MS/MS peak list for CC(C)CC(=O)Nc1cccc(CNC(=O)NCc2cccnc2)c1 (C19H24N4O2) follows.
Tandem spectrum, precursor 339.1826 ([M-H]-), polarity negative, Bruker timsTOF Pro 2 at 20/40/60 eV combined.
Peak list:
339.184 100 C19H23N4O2-
205.135 61 C12H17N2O-
231.114 51 C13H15N2O2-
121.078 25 C7H9N2-
255.126 9 C14H15N4O-
147.055 9 C8H7N2O-
176.106 4
Ion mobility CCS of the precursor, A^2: 183.2
